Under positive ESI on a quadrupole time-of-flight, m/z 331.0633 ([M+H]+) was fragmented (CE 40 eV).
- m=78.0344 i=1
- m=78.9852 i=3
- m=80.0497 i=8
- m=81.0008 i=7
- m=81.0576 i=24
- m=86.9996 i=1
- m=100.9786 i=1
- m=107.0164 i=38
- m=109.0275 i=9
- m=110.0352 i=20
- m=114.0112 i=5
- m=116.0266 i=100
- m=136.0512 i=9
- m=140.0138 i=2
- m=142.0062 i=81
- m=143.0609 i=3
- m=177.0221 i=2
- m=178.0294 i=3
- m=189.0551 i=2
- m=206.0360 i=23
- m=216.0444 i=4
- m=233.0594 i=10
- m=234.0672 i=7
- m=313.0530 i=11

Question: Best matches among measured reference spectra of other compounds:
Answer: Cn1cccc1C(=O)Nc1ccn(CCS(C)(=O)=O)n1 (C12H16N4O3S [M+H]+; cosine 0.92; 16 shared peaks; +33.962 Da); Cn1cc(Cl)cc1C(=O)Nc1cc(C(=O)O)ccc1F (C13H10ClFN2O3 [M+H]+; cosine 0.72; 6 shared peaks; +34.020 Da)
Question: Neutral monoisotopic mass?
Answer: 330.0553
Question: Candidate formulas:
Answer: C12H15ClN4O3S (+2.1 ppm), C16H12FN2O3P (-2.8 ppm), C10H20ClN2O4PS (-2.9 ppm), C10H17ClF5O2P (-4.4 ppm), C7H13ClF2N8OS (-8.9 ppm); 99 CHNOPSFCl formulas within 10 ppm
Question: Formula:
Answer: C12H15ClN4O3S
Question: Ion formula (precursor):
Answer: C12H16ClN4O3S+
Question: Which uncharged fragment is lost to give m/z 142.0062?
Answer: C6H11N3O2S
Question: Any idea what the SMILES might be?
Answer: Cn1cc(Cl)cc1C(=O)Nc1ccn(CCS(C)(=O)=O)n1
